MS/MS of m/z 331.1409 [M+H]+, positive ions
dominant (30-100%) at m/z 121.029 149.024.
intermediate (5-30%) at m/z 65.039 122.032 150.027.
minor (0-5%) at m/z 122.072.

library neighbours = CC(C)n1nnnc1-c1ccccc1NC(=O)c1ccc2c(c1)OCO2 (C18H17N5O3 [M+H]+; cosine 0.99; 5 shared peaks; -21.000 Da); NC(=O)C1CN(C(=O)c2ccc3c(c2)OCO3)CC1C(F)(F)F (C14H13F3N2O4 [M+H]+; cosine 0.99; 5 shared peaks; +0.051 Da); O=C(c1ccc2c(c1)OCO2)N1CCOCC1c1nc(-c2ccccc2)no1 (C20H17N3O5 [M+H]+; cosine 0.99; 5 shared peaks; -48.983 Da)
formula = C16H18N4O4
fragments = 149.024 C8H5O3+; 121.029 C7H5O2+; 65.039 C5H5+
smiles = CN(CC1OCCC1c1ncn[nH]1)C(=O)c1ccc2c(c1)OCO2
instrument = Bruker timsTOF Pro 2
collision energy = 60 eV
ccs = 178.5
